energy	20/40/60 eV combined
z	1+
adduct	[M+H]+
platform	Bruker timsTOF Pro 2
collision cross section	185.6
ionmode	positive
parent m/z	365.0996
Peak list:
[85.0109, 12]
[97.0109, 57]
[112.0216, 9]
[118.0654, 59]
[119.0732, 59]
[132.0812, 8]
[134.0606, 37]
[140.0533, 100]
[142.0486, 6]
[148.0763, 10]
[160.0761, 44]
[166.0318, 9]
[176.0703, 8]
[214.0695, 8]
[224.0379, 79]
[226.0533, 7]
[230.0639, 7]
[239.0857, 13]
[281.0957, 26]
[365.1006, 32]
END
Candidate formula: C17H20N2O3S2
Compound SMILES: CCN(Cc1cccs1)S(=O)(=O)c1ccc2c(c1)CCN2C(C)=O
